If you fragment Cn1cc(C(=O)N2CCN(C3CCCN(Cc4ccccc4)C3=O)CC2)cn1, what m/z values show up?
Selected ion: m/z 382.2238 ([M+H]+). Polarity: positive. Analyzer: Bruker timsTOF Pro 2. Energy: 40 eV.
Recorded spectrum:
109.040 100 C5H5N2O+
160.113 28 C11H14N+
91.054 21 C7H7+
247.156 13 C13H19N4O+
152.083 12 C7H10N3O+
178.098 8 C9H12N3O+
84.068 5 C4H8N2+
272.176 4 C16H22N3O+
339.182 3 C19H23N4O2+
162.128 2 C11H16N+
